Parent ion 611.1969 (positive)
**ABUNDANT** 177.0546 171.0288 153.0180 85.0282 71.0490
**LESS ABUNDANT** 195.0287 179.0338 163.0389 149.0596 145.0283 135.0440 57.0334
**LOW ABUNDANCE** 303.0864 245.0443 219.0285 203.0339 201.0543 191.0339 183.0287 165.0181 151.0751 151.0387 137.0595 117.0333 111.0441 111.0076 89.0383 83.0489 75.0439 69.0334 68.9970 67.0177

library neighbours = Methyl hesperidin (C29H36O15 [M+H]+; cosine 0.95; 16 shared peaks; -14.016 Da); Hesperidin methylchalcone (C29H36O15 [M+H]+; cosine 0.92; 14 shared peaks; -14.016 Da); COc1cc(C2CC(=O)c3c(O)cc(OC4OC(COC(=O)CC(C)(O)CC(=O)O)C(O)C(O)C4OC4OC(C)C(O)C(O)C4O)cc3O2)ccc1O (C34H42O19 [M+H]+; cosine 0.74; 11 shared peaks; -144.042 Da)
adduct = [M+H]+
formula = C28H34O15
np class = Shikimates and Phenylpropanoids > Flavonoids > Flavanones
smiles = COc1ccc(C2CC(=O)c3c(O)cc(OC4OC(COC5OC(C)C(O)C(O)C5O)C(O)C(O)C4O)cc3O2)cc1O
name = hesperidin
reported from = Citrus reticulata, Citrus deliciosa, Citrus unshiu, Citrus maxima and 54 more
instrument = Orbitrap ID-X
collision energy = 60% (normalized)
